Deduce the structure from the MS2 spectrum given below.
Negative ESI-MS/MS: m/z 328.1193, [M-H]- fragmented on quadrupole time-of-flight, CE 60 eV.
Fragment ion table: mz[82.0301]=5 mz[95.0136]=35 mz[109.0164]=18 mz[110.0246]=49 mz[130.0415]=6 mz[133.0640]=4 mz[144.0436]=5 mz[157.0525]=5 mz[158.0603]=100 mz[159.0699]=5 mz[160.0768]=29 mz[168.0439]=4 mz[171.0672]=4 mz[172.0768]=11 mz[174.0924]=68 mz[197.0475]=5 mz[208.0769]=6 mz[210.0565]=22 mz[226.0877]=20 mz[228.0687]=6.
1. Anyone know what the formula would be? C18H19NO5
2. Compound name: 5-(6-methoxy-1,3-dimethyl-1,2,3,4-tetrahydroisoquinoline-2-carbonyl)furan-2-carboxylic acid
3. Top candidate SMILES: COc1ccc2c(c1)CC(C)N(C(=O)c1ccc(C(=O)O)o1)C2C
